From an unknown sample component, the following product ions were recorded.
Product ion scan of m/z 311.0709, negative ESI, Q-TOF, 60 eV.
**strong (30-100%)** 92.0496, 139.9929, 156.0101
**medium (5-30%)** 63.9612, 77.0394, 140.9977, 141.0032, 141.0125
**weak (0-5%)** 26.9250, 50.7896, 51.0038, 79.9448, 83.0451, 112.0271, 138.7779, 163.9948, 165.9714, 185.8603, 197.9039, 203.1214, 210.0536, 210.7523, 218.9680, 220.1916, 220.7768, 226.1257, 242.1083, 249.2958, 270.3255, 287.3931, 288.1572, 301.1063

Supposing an [M-H]- ion, M works out to 311.0709 + 1.0073 = 312.0782 Da.
The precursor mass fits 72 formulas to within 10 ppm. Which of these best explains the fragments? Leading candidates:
C13H16N2O5S +0.6 ppm, 94%
C10H17FN2O6S -3.1 ppm, 93%
C8H17ClN6O3S +3.3 ppm, 93%
Candidate C13H16N2O5S preferred (+0.6 ppm, RDBE 7); candidates such as C10H17FN2O6S achieve the same coverage only with more heteroatom kinds.
Key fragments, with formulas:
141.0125 C5H5N2OS-, loss of C8H10O4
141.0032 C6H5O2S-, loss of C7H10N2O3
139.9929 C6H4O2S-, loss of C7H11N2O3
92.0496 C6H6N-, loss of C7H9NO5S
77.0394 C6H5-, loss of C7H10N2O5S
63.9612 O2S-, loss of C13H15N2O3
Q: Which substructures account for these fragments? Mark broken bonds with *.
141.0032 *c1ccc(S(*)(=O)=O)cc1
139.9929 *c1ccc(S(*)(=O)=O)cc1
77.0394 *c1ccc(*)cc1
Output: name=4-({[cyclopropyl(methyl)carbamoyl]methyl}sulfamoyl)benzoic acid; formula=C13H16N2O5S; smiles=CN(C(=O)CNS(=O)(=O)c1ccc(C(=O)O)cc1)C1CC1
